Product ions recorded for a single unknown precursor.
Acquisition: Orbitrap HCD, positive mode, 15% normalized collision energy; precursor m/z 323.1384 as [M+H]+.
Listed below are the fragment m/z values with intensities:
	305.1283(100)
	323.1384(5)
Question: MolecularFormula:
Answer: C19H18N2O3
Question: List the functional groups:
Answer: alcohol; benzene ring; imidazole
Question: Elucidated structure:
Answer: Cn1ccnc1CC(O)(c1ccccc1)c1ccc2c(c1)OCO2
